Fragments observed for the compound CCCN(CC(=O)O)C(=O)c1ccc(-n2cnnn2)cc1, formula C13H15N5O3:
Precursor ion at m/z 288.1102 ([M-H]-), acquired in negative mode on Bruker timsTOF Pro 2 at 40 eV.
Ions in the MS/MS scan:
(116.038,30)|(116.073,15)|(117.045,60)
(130.054,30)|(145.052,100)|(170.035,43)
(172.051,36)|(184.048,9)|(184.052,32)
(185.061,9)|(186.067,11)|(214.099,36)
